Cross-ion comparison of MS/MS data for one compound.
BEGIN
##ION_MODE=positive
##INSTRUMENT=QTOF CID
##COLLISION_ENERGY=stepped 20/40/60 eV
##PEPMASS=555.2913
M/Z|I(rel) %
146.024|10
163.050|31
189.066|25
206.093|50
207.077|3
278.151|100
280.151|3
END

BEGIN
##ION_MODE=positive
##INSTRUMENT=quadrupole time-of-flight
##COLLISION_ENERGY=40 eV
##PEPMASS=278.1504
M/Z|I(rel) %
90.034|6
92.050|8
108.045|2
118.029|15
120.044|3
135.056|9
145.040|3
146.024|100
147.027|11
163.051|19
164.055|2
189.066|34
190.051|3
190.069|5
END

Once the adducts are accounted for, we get 277.1420 from 555.2913 as [2M+H]+; 277.1431 from 278.1504 as [M+H]+.
FORMULA	C14H19N3O3
FRAGMENTS	from the [2M+H]+ precursor, 278.151 C14H20N3O3+; 206.093 C10H12N3O2+; 189.066 C10H9N2O2+; 163.050 C8H7N2O2+; 146.024 C8H4NO2+
SMILES	CC1(C)COCCN1C(=O)c1cccc(NC(N)=O)c1
